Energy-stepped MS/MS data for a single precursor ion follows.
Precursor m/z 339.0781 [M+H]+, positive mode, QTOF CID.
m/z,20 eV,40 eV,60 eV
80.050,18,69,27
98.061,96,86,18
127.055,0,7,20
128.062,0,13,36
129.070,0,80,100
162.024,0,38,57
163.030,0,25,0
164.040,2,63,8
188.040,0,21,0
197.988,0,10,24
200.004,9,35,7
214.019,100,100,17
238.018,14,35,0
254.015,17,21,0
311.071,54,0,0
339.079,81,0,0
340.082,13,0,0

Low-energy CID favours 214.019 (C10H10Cl2N+), whereas high-energy CID favours 129.070 (C10H9+).
FRAGMENTS: 214.019 C10H10Cl2N+, 200.004 C9H8Cl2N+, 197.988 C9H6Cl2N+, 164.040 C10H9Cl+, 163.030 C10H8Cl+, 162.024 C10H7Cl+, 129.070 C10H9+, 128.062 C10H8+
FORMULA: C15H16Cl2N4O
SMILES: CCn1cc(C(=O)N2CCc3cc(Cl)cc(Cl)c3C2C)nn1
